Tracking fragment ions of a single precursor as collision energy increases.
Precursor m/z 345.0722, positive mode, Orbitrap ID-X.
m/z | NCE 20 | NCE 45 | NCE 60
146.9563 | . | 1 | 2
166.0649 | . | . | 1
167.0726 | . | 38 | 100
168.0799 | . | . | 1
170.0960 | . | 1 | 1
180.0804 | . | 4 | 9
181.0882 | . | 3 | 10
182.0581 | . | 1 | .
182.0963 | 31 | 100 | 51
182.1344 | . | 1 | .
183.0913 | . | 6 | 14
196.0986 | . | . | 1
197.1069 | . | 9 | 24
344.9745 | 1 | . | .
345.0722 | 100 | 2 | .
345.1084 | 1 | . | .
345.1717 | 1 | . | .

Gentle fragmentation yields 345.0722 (C17H17N2O2S2+) as the main ion, while stronger fragmentation makes 167.0726 (C12H9N+) the main ion.
ADDUCT: [M+H]+
FORMULA: C17H16N2O2S2
SMILES: Cc1cccc(-c2ncccc2CNS(=O)(=O)c2cccs2)c1
NAME: N-{[2-(3-METHYLPHENYL)PYRIDIN-3-YL]METHYL}THIOPHENE-2-SULFONAMIDE
